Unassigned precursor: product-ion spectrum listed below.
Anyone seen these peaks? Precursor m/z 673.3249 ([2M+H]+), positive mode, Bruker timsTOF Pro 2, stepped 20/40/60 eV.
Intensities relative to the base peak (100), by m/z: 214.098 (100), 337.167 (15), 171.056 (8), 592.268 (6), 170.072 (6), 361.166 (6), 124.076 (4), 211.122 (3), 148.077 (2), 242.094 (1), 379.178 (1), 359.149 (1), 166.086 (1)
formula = C19H20N4O2
smiles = Cn1cccc1C1COCCN1C(=O)c1ccn(-c2ccccc2)n1
